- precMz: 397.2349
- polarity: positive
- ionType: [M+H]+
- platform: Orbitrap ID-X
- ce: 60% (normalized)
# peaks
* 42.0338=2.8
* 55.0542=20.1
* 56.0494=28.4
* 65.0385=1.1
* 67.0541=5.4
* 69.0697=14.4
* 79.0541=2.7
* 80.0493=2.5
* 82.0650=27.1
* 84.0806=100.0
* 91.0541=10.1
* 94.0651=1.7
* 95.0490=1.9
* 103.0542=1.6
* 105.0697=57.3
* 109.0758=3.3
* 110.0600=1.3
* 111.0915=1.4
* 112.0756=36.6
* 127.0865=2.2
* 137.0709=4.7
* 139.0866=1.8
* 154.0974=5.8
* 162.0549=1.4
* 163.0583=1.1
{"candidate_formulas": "C19H37ClO6 (-0.6 ppm), C21H28N6O2 (+0.6 ppm), C16H31F3N6S (-1.7 ppm), C20H38ClFO2S (+2.8 ppm), C19H33N4O3P (-3.5 ppm); 29 CHNOPSFCl formulas within 5 ppm", "formula": "C21H28N6O2", "precursor_ion": "C21H29N6O2+", "diagnostic_ions": "91.0541 = benzyl/tropylium, 84.0806 = tetrahydropyridinium (piperidine type)", "groups": "amide; benzene ring; piperidine", "smiles": "O=C(NC1CCN(C(=O)CCc2ccccc2)CC1)C1CCc2nnnn2CC1"}
